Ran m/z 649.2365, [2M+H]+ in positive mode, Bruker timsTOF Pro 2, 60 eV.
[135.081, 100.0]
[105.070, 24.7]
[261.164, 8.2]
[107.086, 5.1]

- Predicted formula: C15H20N2O4S
- Structure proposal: COc1ccc(C)cc1CS(=O)(=O)Cc1nnc(C(C)C)o1
- Proper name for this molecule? 2-{[(2-methoxy-5-methylphenyl)methanesulfonyl]methyl}-5-(propan-2-yl)-1,3,4-oxadiazole
